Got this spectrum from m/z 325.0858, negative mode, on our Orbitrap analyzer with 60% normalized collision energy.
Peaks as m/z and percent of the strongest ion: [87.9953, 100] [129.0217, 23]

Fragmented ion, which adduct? [M-H]-. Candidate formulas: C16H15N4O2P (-0.6 ppm), C17H15ClN4O (-1.1 ppm), C11H16F2N2O7 (+1.6 ppm), C9H17Cl2FN8 (-2.0 ppm), C9H18F4N2O4S (+2.3 ppm); 36 CHNOPSFCl formulas within 5 ppm. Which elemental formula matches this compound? C17H15ClN4O. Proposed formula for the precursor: C17H14ClN4O-. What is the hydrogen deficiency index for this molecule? 12. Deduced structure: Cc1nn(C)c(C(=O)NN=Cc2cccc3ccccc23)c1Cl.
